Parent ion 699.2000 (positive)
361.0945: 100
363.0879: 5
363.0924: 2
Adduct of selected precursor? [2M+Na]+. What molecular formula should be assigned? C14H18N4O4S. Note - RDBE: 8. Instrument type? Bruker timsTOF Pro 2. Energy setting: 40 eV. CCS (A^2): 248.9.
